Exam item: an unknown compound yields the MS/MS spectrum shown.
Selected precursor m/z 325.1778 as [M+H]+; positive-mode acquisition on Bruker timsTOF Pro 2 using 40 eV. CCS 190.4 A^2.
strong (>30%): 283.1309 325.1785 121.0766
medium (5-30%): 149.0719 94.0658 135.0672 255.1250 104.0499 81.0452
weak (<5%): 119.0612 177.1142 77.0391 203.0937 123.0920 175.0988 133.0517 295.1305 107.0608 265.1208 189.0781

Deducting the [M+H]+ adduct from the precursor gives 325.1778 - 1.0073 = 324.1705 Da.
Against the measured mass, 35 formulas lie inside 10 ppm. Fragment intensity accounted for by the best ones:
C17H20N6O +2.0 ppm, 100%
C17H28N2S2 +3.5 ppm, 86%
C16H24N2O5 +6.2 ppm, 89%
Highest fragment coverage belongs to C17H20N6O, which deviates by +2.0 ppm and has RDBE 11.
Can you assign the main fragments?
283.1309 C14H15N6O+, loss of propene (C3H6)
255.1250 C14H15N4O+, loss of C3H6N2
149.0719 C8H9N2O+, loss of C9H12N4
135.0672 C6H7N4+, loss of C11H14N2O
121.0766 C7H9N2+, loss of C10H12N4O
104.0499 C7H6N+, loss of C10H15N5O
94.0658 C6H8N+, loss of C11H13N5O
The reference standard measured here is N-[1-(propan-2-yl)-1H-pyrazolo[3,4-b]pyridin-5-yl]-5H,6H,7H,8H-imidazo[1,5-a]pyridine-7-carboxamide, C17H20N6O, CC(C)n1ncc2cc(NC(=O)C3CCn4cncc4C3)cnc21.
Remember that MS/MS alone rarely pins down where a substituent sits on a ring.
